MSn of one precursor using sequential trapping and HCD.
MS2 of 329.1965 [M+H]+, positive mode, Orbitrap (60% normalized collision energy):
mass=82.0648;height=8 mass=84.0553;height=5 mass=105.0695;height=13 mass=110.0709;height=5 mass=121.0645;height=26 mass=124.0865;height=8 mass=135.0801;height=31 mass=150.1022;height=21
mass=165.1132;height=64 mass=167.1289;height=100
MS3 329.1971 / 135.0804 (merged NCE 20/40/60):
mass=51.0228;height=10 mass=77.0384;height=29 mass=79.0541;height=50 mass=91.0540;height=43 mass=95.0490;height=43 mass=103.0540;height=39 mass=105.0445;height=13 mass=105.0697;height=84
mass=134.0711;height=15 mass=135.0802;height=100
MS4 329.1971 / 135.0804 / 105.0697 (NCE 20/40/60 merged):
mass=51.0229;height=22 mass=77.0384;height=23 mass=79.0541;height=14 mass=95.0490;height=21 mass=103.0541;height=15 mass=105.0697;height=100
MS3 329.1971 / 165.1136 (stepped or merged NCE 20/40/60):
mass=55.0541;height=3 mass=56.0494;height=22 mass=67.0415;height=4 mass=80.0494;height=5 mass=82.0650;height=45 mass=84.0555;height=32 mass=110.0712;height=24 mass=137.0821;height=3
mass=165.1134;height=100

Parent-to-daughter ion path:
C18H25N4O2+, minus C9H14N4O gives C9H11O+, minus CH2O gives C8H9+
C18H25N4O2+, minus C10H12O2 gives C8H13N4+
1. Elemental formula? C18H24N4O2
2. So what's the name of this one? 3-(3-METHOXYPHENYL)-1-[4-(5-METHYL-4H-1,2,4-TRIAZOL-3-YL)PIPERIDIN-1-YL]PROPAN-1-ONE
3. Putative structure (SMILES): COc1cccc(CCC(=O)N2CCC(c3n[nH]c(C)n3)CC2)c1
